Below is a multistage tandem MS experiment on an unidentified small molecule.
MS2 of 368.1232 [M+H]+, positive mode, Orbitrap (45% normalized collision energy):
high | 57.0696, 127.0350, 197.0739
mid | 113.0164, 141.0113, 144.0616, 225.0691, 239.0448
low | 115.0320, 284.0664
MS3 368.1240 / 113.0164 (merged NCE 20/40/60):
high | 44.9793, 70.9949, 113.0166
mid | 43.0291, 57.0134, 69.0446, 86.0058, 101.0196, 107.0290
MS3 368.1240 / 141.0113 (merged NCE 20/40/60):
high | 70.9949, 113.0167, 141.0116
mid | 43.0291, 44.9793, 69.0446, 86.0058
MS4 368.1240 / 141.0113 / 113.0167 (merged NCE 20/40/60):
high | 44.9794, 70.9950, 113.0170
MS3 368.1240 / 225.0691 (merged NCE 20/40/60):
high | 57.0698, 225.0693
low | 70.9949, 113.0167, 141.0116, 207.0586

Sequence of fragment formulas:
C17H20F2N3O2S+, minus C13H15F2NO2 gives C4H5N2S+
C17H20F2N3O2S+, minus C12H15F2NO gives C5H5N2OS+, minus CO gives C4H5N2S+
C17H20F2N3O2S+, minus C7H7F2N gives C10H13N2O2S+
formula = C17H19F2N3O2S
smiles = CC(C)(C)C(=O)Nc1nc(CC(=O)NCc2c(F)cccc2F)cs1
